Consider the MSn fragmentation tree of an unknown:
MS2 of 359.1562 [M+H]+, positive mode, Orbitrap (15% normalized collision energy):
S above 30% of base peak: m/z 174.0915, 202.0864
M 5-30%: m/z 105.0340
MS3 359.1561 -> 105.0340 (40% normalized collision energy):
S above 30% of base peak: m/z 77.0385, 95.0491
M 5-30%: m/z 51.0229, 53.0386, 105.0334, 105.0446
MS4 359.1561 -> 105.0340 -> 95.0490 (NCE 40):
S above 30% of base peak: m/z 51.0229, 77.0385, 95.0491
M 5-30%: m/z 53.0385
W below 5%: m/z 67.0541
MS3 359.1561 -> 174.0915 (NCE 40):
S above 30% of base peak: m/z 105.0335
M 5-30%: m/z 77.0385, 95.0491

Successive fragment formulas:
C20H21F2N2O2+ -(C13H16F2N2O)-> C7H5O+
C20H21F2N2O2+ -(C9H9F2NO)-> C11H12NO+
1. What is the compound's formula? C20H20F2N2O2
2. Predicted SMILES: O=C(NCCc1c(F)cccc1F)C1CCCN1C(=O)c1ccccc1
